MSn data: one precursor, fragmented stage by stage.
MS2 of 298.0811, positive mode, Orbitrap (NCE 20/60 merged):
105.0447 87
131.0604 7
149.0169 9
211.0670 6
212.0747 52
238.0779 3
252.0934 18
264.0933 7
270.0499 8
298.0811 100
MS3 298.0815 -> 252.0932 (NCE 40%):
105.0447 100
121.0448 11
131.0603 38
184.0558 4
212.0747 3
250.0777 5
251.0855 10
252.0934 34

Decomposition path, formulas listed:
C16H13FN3S+ -(CH2S)-> C15H11FN3+
1. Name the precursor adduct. [M+H]+
2. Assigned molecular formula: C16H12FN3S
3. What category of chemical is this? Organoheterocyclic compounds > Azoles > Imidazoles
4. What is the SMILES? c1(F)ccc(-c2nc3n(c2-c2ccncc2)CCS3)cc1
